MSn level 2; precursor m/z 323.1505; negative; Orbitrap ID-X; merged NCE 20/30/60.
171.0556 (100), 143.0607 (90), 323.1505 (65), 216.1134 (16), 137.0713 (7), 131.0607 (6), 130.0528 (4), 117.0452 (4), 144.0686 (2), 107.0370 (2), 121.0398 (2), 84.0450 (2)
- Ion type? [M-H]-
- Possible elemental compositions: C15H24ClF3N2 (-0.7 ppm), C13H20F4N4O (+1.4 ppm), C18H20N4O2 (-2.6 ppm), C10H22ClFN8O (-3.5 ppm); 19 CHNOPSFCl formulas within 5 ppm
- Determine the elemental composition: C18H20N4O2
- Fragment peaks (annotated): 216.1134 C12H14N3O-, 171.0556 C10H7N2O-, 143.0607 C9H7N2-
- Elucidated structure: c1cccc2nc(CCC(=O)N(C)Cc3cccnc3OC)[nH]c12
- What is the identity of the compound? 3-(1H-1,3-BENZODIAZOL-2-YL)-N-[(2-METHOXYPYRIDIN-3-YL)METHYL]-N-METHYLPROPANAMIDE
